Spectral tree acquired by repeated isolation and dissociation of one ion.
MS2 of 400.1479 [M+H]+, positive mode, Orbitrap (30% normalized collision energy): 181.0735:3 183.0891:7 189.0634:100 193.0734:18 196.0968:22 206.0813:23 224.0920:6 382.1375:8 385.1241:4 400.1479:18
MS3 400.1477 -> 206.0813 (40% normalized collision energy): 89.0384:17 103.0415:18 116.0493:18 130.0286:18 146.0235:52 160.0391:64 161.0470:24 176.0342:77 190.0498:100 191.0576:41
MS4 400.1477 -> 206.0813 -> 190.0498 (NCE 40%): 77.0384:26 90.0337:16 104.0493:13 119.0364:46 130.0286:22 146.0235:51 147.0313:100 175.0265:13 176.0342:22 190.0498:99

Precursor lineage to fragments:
C18H21F3N3O4+ -(C7H9F3N2O)-> C11H12NO3+ -(CH4)-> C10H8NO3+
{"formula": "C18H20F3N3O4", "smiles": "COc1cc(NC(=O)Cn2nc(C(F)(F)F)c3c2CCC3)cc(OC)c1OC"}
